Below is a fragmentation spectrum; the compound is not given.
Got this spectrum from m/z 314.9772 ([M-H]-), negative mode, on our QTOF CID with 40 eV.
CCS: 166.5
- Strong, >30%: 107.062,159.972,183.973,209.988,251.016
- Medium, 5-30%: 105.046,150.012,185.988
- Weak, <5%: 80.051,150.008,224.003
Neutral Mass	315.9840
Precursor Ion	C12H9Cl2N2O2S-
Fragments	107.062 C6H7N2-, 105.046 C6H5N2-, 80.051 C5H6N-
Formula	C12H10Cl2N2O2S
Rdbe	8
Groups	sulfonamide, benzene ring, pyridine, aryl chloride
Smiles	Cc1ccnc(NS(=O)(=O)c2ccc(Cl)c(Cl)c2)c1
Name	3,4-dichloro-N-(4-methylpyridin-2-yl)benzene-1-sulfonamide
